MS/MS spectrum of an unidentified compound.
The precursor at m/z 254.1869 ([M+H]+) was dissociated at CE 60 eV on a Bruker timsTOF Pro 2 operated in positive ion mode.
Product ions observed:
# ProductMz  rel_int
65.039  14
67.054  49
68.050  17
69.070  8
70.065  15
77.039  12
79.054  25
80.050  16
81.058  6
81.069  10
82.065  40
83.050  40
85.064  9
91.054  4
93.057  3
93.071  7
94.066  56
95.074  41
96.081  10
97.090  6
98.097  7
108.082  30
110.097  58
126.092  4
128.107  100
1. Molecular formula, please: C13H23N3O2
2. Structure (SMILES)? CC(C)(C)c1nc(CN2CCC(CO)CC2)no1
